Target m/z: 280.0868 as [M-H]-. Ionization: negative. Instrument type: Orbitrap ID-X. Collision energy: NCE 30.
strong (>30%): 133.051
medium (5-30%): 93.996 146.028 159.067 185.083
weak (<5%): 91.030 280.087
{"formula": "C11H15N5O2S", "precursor_ion": "C11H14N5O2S-", "smiles": "CS(=O)(=O)NC1CC(Nc2ncnc3[nH]ccc23)C1"}
